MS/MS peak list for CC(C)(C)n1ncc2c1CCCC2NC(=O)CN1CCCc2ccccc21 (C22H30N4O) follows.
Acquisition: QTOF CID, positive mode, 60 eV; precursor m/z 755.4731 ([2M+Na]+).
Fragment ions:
121.077 / 11, 177.139 / 10, 213.100 / 50, 214.097 / 2, 333.168 / 2, 389.232 / 100
Collision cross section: 276.2
